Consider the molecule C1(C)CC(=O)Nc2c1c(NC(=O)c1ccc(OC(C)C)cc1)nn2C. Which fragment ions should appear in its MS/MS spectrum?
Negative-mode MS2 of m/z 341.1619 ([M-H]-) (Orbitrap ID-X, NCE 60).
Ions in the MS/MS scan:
177.077=1.000 [C8H9N4O-],297.098=0.534 [C15H13N4O3-],178.085=0.483 [C8H10N4O-],254.093=0.420 [C14H12N3O2-],150.066=0.354 [C7H8N3O-],93.034=0.333 [C6H5O-],105.045=0.268 [C6H5N2-],108.021=0.257
